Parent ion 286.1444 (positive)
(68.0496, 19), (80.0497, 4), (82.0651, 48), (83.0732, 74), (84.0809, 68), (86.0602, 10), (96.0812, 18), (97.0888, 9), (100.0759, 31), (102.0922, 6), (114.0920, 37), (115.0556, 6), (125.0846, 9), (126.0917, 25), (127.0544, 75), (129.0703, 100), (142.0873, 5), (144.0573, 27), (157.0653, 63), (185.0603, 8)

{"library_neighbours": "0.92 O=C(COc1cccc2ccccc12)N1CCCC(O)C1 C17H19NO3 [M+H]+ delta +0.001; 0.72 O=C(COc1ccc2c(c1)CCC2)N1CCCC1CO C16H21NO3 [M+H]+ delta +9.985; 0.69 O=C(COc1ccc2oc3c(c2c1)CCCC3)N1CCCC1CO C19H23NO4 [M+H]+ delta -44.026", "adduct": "[M+H]+", "formula": "C17H19NO3", "smiles": "O=C(COc1ccc2ccccc2c1)N1CCCC(O)C1", "name": "1-(3-hydroxypiperidin-1-yl)-2-(naphthalen-2-yloxy)ethan-1-one", "instrument": "Bruker timsTOF Pro 2", "collision_energy": "40 eV", "ccs": "171.1"}
